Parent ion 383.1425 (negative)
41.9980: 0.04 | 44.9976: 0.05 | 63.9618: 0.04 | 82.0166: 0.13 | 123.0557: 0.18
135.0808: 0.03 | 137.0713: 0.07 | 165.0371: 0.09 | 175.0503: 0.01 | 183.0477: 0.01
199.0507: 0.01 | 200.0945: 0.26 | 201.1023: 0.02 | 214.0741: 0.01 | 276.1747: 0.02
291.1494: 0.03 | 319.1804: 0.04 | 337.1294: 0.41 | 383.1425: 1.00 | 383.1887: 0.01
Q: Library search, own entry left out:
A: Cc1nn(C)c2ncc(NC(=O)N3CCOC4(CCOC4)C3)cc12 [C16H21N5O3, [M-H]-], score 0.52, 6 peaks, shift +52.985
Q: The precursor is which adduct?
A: [M-H]-
Q: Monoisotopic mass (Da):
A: 384.1508
Q: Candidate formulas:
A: C14H18F6N6 (+0.2 ppm), C18H28ClF3OS (-1.0 ppm), C21H24N2O3S (-2.6 ppm), C14H24N8OS2 (-4.4 ppm), C9H21F5N8OS (+4.8 ppm); 60 CHNOPSFCl formulas within 5 ppm
Q: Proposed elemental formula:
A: C21H24N2O3S
Q: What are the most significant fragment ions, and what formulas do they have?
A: 200.0945 C12H12N2O-; 165.0371 C9H9OS-; 63.9618 O2S-; 41.9980 CNO-
Q: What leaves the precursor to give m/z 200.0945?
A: C9H11O2S
Q: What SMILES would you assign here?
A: C1Cc2cc(NS(=O)(=O)c3c(C)cc(C)cc3C)cc3c2N(C1)C(=O)C3C
Q: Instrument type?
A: Orbitrap ID-X
Q: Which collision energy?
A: merged NCE 20/60
